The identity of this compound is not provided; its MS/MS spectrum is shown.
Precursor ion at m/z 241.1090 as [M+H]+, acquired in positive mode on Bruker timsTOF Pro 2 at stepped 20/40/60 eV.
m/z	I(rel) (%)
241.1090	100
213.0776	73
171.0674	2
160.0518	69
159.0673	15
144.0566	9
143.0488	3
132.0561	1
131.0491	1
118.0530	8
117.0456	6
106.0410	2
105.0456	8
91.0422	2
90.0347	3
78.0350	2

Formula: C13H12N4O
Smiles: c1cc(-c2noc(C3CCC3)n2)c2cc[nH]c2n1
